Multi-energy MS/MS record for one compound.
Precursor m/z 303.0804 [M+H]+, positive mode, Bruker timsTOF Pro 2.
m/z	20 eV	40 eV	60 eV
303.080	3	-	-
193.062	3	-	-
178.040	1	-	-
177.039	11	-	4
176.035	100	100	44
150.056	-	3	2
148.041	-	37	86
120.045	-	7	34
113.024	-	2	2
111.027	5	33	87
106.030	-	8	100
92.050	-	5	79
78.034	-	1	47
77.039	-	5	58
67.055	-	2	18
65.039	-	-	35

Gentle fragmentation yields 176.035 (C9H6NO3+) as the main ion, while stronger fragmentation makes 106.030 (C6H4NO+) the main ion.
Question: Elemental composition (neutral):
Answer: C15H14N2O3S
Question: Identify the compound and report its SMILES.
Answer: O=C1COc2cc(C(=O)NCCc3ccsc3)ccc2N1
